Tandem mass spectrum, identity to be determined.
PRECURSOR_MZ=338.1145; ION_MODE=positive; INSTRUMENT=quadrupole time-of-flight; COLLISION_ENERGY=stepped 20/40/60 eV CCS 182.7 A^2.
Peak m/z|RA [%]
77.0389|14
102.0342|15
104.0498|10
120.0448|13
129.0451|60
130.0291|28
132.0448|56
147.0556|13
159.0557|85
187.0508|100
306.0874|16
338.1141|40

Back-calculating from [M+H]+, 338.1145 - 1.0073 yields a neutral mass of 337.1072 Da.
We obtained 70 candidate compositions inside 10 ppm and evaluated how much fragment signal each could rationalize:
C11H15N9O2S +0.8 ppm, 100%
C18H15N3O4 +2.9 ppm, 100%
C13H16ClN7O2 +5.4 ppm, 100%
C12H16N7O3P +5.9 ppm, 100%
Tied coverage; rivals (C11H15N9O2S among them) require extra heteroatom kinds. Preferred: C18H15N3O4, +2.9 ppm, RDBE 13.
Explaining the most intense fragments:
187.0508 C10H7N2O2+, loss of C8H9NO2
159.0557 C9H7N2O+, loss of C9H9NO3
132.0448 C8H6NO+, loss of C10H10N2O3
130.0291 C8H4NO+, loss of C10H12N2O3
129.0451 C8H5N2+, loss of C10H11NO4
Here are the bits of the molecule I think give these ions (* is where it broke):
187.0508 *C(=O)Cn1cnc2ccccc2c1=O
159.0557 *Cn1cnc2ccccc2c1=O
132.0448 *CC(=O)Nc1ccccc1*
130.0291 *CC(=O)Nc1ccccc1*
Best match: methyl 2-[2-(4-oxo-3,4-dihydroquinazolin-3-yl)acetamido]benzoate (C18H15N3O4), SMILES COC(=O)c1ccccc1NC(=O)Cn1cnc2ccccc2c1=O
